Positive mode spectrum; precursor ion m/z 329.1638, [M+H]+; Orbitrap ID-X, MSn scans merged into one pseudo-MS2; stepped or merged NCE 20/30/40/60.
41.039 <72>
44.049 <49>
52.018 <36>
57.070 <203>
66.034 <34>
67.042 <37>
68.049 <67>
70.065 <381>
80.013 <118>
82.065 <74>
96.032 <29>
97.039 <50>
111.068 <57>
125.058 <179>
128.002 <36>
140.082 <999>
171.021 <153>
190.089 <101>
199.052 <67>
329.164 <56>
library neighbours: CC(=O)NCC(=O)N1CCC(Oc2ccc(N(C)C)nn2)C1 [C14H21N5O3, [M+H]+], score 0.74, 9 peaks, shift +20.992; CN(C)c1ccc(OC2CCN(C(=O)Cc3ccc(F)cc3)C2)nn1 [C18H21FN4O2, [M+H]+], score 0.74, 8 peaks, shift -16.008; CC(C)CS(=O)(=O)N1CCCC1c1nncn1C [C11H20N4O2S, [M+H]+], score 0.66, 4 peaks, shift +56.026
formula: C14H24N4O3S
precursor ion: C14H25N4O3S+
fragments: 140.082 C6H10N3O+, 125.058 C5H7N3O+, 80.013 C4H2NO+, 70.065 C4H8N+, 57.070 C4H9+
smiles: CCCCS(=O)(=O)N1CCC(Oc2ccc(N(C)C)nn2)C1
